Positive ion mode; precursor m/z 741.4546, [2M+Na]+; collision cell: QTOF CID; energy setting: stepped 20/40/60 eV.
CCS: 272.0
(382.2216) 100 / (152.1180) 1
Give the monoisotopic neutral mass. 359.2321
Predicted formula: C19H29N5O2
Can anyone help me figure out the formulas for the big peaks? 382.2216 C19H29N5NaO2+
Proposed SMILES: CN(C)C(=O)N1CCC(C(=O)N2CCN(Cc3cccnc3)CC2)CC1
